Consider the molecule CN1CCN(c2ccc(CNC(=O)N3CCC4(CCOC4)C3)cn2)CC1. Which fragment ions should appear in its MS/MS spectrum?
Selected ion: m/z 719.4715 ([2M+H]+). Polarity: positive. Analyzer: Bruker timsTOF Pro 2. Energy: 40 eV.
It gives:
178.135 [8] C10H16N3+
190.133 [20] C11H16N3+
233.140 [8] C12H17N4O+
303.181 [7] C16H23N4O2+
360.240 [100] C19H30N5O2+
